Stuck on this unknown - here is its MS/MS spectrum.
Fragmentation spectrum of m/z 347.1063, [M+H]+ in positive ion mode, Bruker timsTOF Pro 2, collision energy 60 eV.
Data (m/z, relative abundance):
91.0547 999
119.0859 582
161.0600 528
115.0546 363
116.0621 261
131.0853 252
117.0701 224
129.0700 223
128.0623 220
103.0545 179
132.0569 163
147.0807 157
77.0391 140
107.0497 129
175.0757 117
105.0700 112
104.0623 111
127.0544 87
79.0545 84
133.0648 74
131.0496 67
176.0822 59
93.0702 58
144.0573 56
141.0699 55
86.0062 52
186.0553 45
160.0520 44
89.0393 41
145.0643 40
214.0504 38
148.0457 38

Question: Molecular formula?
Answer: C17H18N2O4S
Question: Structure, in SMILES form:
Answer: COCCc1nsc(Oc2ccc3c(C(C)C)cc(=O)oc3c2)n1
